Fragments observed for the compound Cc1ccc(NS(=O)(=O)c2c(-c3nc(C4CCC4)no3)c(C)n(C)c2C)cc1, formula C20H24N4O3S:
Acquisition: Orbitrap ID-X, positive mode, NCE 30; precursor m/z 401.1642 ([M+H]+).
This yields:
strong (>30%): 231.1367 232.1445 [C13H18N3O+] 294.0908 [C13H16N3O3S+]
medium (5-30%): 107.0727 [C7H9N+] 203.1051 [C11H13N3O+] 230.1289 [C13H16N3O+] 246.1237 401.1638 [C20H25N4O3S+]
